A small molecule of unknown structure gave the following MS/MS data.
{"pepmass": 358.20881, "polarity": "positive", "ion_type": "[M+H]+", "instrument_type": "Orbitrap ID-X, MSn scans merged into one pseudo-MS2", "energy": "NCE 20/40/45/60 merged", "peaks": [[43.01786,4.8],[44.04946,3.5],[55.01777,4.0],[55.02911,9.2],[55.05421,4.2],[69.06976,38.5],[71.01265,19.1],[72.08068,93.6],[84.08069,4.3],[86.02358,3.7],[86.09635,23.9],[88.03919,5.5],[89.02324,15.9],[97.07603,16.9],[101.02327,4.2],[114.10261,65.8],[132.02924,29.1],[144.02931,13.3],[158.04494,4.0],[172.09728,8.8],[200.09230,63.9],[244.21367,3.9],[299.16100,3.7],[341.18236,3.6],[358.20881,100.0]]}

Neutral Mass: 357.2012
Precursor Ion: C15H28N5O5+
Fragments: 200.09230 C9H14NO4+; 132.02924 C4H6NO4+; 114.10261 C5H12N3+; 72.08068 C4H10N+; 69.06976 C5H9+
Diagnostic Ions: 86.09635 = leucine/isoleucine immonium
Formula: C15H27N5O5
Rdbe: 5
Class: Organoheterocyclic compounds > Epoxides > Oxirane carboxylic acids and derivatives
Groups: carboxylic acid, amide, guanidine, epoxide
Smiles: C1(C(=O)NC(CC(C)C)C(=O)NCCCCN=C(N)N)OC1C(=O)O
